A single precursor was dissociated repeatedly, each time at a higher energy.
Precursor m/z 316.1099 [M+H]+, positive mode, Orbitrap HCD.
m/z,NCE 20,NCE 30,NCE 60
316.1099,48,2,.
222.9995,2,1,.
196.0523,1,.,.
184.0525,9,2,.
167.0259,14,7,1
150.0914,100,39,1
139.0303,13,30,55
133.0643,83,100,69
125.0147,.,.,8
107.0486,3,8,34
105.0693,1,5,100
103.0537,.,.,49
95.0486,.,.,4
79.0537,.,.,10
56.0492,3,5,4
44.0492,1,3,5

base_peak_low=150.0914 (C9H12NO+); base_peak_high=105.0693 (C8H9+)
formula: C18H18ClNO2
smiles: O=C(CCc1cccc(Cl)c1)NCC1COc2ccccc21
